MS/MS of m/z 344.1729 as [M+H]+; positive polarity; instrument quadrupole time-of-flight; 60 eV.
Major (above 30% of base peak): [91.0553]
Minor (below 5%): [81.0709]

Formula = C17H21N5O3
Smiles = C1CC(C(=O)O)CCC1NC(=O)Nc1ncn(Cc2ccccc2)n1
